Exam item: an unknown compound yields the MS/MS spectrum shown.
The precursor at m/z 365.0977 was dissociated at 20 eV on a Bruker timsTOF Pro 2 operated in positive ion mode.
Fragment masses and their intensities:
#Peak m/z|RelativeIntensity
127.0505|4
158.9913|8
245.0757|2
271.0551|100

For [M+H]+ the neutral molecule weighs 365.0977 - 1.0073 = 364.0904.
137 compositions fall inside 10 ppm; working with C17H17FN2O4S (+3.1 ppm; RDBE 10).
Main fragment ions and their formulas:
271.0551 C11H12FN2O3S+, loss of C6H6O
158.9913 C6H4FO2S+, loss of C11H14N2O2
127.0505 C5H7N2O2+, loss of C12H11FO2S
Pieces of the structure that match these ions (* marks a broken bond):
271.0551 *C(=O)N1CCN(S(=O)(=O)c2ccccc2F)CC1
158.9913 *S(=O)(=O)c1ccccc1F
127.0505 *OC(=O)N1CCN(*)CC1
Result: phenyl 4-(2-fluorobenzenesulfonyl)piperazine-1-carboxylate | C17H17FN2O4S | C1CN(C(=O)Oc2ccccc2)CCN1S(=O)(=O)c1ccccc1F
